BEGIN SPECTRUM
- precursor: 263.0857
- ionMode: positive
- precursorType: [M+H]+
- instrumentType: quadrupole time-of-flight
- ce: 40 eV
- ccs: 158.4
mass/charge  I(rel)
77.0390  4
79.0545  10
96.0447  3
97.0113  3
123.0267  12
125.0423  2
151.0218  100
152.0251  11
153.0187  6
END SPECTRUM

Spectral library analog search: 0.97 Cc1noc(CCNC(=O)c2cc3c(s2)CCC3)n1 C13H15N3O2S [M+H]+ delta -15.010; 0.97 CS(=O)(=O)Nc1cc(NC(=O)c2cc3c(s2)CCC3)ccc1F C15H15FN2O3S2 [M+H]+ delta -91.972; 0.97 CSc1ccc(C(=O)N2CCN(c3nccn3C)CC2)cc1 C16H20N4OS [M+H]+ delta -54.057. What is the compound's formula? C13H14N2O2S. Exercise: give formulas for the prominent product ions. 123.0267 C7H7S+; 97.0113 C5H5S+. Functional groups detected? thiophene. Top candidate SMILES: c1c(-c2nc(C3CCOC3)no2)sc2c1CCC2.
